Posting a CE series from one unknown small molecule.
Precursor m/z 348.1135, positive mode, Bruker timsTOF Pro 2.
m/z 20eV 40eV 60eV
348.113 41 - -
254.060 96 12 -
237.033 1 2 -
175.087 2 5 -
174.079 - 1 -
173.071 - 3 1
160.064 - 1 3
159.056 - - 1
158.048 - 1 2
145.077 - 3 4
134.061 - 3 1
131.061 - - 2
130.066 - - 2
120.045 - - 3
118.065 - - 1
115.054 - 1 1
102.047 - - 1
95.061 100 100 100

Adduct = [M+H]+
Fragments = 254.060 C10H12N3O3S+, 95.061 C5H7N2+
Formula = C15H17N5O3S
Smiles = COc1ccccc1-n1cc(S(=O)(=O)NC(C)c2ncc[nH]2)cn1
